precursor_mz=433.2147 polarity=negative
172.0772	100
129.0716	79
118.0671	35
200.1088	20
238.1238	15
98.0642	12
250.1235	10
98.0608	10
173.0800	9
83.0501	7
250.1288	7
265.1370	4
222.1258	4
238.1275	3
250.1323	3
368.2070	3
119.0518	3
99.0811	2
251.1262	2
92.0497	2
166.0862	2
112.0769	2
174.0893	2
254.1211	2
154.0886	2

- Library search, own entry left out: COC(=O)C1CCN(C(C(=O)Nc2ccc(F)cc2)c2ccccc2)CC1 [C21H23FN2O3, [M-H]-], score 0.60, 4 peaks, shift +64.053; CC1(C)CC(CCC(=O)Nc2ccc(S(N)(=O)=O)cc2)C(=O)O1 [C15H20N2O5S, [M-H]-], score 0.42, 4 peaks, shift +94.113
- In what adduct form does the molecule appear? [M+HCOO]-
- Molecular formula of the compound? C22H29FN2O3
- SMILES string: CC(C)C(F)C(=O)NCC1(O)CCN(C(=O)c2ccc3c(c2)CCC=C3)CC1
- Compound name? N-{[1-(7,8-dihydronaphthalene-2-carbonyl)-4-hydroxypiperidin-4-yl]methyl}-2-fluoro-3-methylbutanamide
- Instrument: Bruker timsTOF Pro 2
- Which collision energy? 60 eV
- Collision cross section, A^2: 212.3
